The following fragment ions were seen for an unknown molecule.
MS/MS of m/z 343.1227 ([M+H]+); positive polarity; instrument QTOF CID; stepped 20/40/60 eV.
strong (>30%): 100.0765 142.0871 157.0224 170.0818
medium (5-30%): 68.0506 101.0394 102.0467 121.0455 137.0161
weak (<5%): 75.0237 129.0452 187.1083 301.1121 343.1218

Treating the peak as [M+H]+ leaves a neutral of 343.1227 - 1.0073 = 342.1154 Da.
Considering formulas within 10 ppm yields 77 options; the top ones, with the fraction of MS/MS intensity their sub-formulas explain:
C14H19FN4O3S -2.2 ppm, 100%
C16H20ClFN2O3 +2.3 ppm, 100%
C15H20FN2O4P +2.8 ppm, 100%
C15H23N2O3PS -3.7 ppm, 97%
C14H16F2N4O4 +4.3 ppm, 100%
Fragment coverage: C16H20ClFN2O3 equals C14H16F2N4O4. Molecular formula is C16H20ClFN2O3 (+2.3 ppm, RDBE 7).
The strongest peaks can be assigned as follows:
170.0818 C8H12NO3+, loss of C8H9ClFN
157.0224 C8H7ClF+, loss of C8H14N2O3
142.0871 C7H12NO2+, loss of C9H9ClFNO
121.0455 C8H6F+, loss of C8H15ClN2O3
100.0765 C5H10NO+, loss of C11H11ClFNO2
Candidate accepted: COC1CC(C(=O)NC(C)c2ccc(F)cc2Cl)N(C(C)=O)C1, C16H20ClFN2O3.
